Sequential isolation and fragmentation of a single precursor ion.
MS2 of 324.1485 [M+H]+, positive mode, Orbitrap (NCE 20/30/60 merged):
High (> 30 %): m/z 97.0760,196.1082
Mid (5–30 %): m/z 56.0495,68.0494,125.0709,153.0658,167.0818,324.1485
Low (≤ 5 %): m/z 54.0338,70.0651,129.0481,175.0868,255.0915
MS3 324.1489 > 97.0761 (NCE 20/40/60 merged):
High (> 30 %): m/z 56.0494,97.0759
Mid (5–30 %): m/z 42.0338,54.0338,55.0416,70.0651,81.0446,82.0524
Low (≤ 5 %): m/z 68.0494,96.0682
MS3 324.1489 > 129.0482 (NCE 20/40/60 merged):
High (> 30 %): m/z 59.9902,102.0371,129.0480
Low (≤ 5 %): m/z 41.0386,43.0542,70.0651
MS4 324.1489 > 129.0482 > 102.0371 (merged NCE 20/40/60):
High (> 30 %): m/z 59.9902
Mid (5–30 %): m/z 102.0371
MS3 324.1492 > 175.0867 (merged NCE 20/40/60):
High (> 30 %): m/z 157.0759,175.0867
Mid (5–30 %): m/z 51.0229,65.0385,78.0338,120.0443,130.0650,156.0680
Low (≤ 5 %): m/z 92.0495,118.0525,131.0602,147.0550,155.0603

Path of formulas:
C14H22N5O2S+ -(C9H13N3O2S)-> C5H9N2+
C14H22N5O2S+ -(C9H13N3O2)-> C5H9N2S+ -(CHN)-> C4H8NS+
Q: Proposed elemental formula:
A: C14H21N5O2S
Q: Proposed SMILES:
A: CCN1C(=O)C2CN(Cc3nc(C(C)C)ns3)CCN2C1=O
